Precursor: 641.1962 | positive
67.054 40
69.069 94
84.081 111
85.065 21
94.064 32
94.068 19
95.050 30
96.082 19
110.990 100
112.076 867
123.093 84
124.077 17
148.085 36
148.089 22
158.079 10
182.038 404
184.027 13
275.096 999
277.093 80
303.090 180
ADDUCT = [2M+H]+
NEUTRAL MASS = 320.0943
FORMULA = C14H16N4O3S
FRAGMENTS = 275.096 C13H15N4OS+; 182.038 C7H8N3OS+; 112.076 C6H10NO+; 84.081 C5H10N+; 69.069 C5H9+
SMILES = O=C1CCCCC(C(=O)NCc2noc(-c3cccs3)n2)N1
INSTRUMENT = Bruker timsTOF Pro 2
COLLISION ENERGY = 60 eV
CCS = 234.2
